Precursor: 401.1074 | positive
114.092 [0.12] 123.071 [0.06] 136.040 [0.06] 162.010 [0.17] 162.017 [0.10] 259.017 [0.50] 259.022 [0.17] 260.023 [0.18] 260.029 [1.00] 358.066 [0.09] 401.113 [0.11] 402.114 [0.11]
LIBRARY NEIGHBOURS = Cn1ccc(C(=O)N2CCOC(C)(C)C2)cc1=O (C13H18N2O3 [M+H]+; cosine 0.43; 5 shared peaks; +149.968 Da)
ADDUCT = [M+Na]+
NEUTRAL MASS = 378.1184
CANDIDATE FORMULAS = C17H22N4O2S2 (-0.6 ppm), C25H15FN2O (+3.5 ppm), C14H17F3N4O5 (+8.1 ppm), C20H18N4O2S (+8.3 ppm), C13H28ClFN2O3S2 (-8.5 ppm); 141 CHNOPSFCl formulas within 10 ppm
FORMULA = C17H22N4O2S2
FRAGMENTS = 358.066 C15H17N3NaO2S2+, 260.029 C10H11N3NaS2+, 162.010 C5H5N3NaS+, 114.092 C6H12NO+
RDBE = 9
SMILES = CC(Sc1nnc(Cc2cccs2)n1C1CC1)C(=O)N1CCOCC1
INSTRUMENT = Bruker timsTOF Pro 2
COLLISION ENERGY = 40 eV
CCS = 192.7
